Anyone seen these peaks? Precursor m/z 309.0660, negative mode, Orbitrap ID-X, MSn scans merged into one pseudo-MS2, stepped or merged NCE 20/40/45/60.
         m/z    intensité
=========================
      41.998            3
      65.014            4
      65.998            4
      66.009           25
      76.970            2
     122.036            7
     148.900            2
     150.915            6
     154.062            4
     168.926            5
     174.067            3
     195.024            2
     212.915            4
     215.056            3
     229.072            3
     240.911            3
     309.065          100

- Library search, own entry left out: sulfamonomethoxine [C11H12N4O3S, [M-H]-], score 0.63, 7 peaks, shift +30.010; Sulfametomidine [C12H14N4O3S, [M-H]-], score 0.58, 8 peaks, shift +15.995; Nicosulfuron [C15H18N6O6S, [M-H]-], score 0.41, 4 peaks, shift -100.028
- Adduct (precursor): [M-H]-
- Which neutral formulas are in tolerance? C12H14N4O4S (-1.0 ppm), C13H15FN4S2 (+3.4 ppm), C14H15ClN2O4 (+4.0 ppm), C13H15F4O2P (-4.2 ppm); 34 CHNOPSFCl formulas within 5 ppm
- Deduce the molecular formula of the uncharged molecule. C12H14N4O4S
- Ontology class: Benzenoids > Benzene and substituted derivatives > Benzenesulfonamides
- Groups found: methoxy, aniline nitrogen, sulfonamide, benzene ring, pyrimidine
- Proposed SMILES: COc1cc(NS(=O)(=O)c2ccc(N)cc2)nc(OC)n1
- Name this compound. sulfadimethoxine
